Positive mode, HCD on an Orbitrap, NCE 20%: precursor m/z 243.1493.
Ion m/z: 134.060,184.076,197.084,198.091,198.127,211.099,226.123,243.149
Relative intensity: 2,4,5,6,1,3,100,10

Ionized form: [M+H]+. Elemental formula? C15H18N2O. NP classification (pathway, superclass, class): Alkaloids > Pseudoalkaloids > Terpenoid alkaloids. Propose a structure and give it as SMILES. CC=C1C2C=C(C)CC1(N)c1ccc(=O)[nH]c1C2. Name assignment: Huperzine A. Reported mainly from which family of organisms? Lycopodiaceae.
